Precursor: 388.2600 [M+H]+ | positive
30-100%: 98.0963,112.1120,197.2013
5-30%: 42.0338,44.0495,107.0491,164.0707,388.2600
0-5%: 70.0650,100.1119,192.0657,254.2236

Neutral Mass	387.2522
Candidate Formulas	C17H36F3N3OS (-1.0 ppm), C22H33N3O3 (+1.4 ppm), C21H38ClNO3 (-3.4 ppm), C17H33F4N3O2 (+4.7 ppm); 17 CHNOPSFCl formulas within 5 ppm
Formula	C22H33N3O3
Fragments	197.2013 C12H25N2+, 164.0707 C9H10NO2+, 112.1120 C7H14N+, 98.0963 C6H12N+, 44.0495 C2H6N+
Smiles	C1CC(CN2CCC(C)CC2)CN(C(=O)CNC(=O)COc2ccccc2)C1
Instrument	Orbitrap ID-X
Collision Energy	NCE 45
